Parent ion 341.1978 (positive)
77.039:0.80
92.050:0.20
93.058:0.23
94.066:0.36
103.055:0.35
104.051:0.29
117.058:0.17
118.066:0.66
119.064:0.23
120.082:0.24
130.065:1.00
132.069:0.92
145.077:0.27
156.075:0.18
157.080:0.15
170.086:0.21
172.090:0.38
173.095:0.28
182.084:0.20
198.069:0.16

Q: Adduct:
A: [M+H]+
Q: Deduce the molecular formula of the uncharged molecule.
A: C19H24N4O2
Q: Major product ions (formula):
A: 182.084 C12H10N2+; 172.090 C10H10N3+; 170.086 C11H10N2+; 104.051 C7H6N+; 94.066 C6H8N+; 93.058 C6H7N+; 92.050 C6H6N+; 77.039 C6H5+
Q: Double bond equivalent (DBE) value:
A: 10
Q: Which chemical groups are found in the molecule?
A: alcohol, urea, benzene ring, pyrazole
Q: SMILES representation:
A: c1cccc(-n2nc(C3CC3)c(C)c2NC(=O)NCC2(CO)CC2)c1
Q: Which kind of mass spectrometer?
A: Bruker timsTOF Pro 2
Q: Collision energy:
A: 60 eV
Q: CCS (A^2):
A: 186.2
